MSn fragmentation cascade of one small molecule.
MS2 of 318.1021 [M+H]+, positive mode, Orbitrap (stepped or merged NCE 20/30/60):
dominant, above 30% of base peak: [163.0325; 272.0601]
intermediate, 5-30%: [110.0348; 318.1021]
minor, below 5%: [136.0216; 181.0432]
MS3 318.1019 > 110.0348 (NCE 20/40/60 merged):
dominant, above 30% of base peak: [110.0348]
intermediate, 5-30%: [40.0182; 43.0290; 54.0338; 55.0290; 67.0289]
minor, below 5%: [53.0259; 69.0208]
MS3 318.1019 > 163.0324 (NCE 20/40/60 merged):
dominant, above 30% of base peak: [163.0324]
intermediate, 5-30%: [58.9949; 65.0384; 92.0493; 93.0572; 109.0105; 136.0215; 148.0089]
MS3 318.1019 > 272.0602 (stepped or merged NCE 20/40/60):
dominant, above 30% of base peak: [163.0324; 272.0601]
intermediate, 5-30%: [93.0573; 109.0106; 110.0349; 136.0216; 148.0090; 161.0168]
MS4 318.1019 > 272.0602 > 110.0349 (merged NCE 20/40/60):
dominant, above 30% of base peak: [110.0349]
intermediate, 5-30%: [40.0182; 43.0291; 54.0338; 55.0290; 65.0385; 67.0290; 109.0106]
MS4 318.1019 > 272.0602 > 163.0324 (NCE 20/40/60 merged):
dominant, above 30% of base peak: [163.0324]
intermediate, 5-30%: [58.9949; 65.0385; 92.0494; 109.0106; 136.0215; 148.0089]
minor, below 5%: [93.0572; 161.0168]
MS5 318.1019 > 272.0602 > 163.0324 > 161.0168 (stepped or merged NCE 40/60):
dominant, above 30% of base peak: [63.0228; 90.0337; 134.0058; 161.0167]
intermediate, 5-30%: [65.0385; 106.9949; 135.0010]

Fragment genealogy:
C14H16N5O2S+ -(C10H12N2OS)-> C4H4N3O+
C14H16N5O2S+ -(C6H9N3O2)-> C8H7N2S+
C14H16N5O2S+ -(C2H6O)-> C12H10N5OS+ -(C8H6N2S)-> C4H4N3O+
C14H16N5O2S+ -(C2H6O)-> C12H10N5OS+ -(C4H3N3O)-> C8H7N2S+ -(H2)-> C8H5N2S+
FORMULA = C14H15N5O2S
SMILES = CCOC(=O)c1cnn(-c2ncnc3sc(C)c(C)c23)c1N
